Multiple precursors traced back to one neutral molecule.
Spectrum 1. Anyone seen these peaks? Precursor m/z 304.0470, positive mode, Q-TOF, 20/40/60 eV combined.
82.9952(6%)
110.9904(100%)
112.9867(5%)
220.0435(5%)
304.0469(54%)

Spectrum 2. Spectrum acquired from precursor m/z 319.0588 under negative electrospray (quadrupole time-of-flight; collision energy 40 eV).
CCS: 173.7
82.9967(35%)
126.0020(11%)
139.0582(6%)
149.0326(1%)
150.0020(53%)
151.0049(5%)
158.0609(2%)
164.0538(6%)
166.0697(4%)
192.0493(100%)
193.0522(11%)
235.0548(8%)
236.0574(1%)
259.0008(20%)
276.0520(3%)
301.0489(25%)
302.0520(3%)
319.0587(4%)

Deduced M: 320.0663 from 304.0470 as [M+H-NH3]+; 320.0661 from 319.0588 as [M-H]-.
Formula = C15H16N2O2S2
Fragments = from the [M+H-NH3]+ precursor, 220.0435 C11H10NO2S+, 110.9904 C5H3OS+, 82.9952 C4H3S+
Smiles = CC1CCc2c(sc(NC(=O)c3cccs3)c2C(N)=O)C1
